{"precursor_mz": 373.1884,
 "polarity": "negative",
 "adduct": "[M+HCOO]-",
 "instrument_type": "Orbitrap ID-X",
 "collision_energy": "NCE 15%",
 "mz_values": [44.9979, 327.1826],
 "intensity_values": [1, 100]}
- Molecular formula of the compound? C18H24N4O2
- Peak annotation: 327.1826 C18H23N4O2-
- Proposed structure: CCC(C)C(=O)N1CCCC(C(=O)NCc2ccnc(C#N)c2)C1
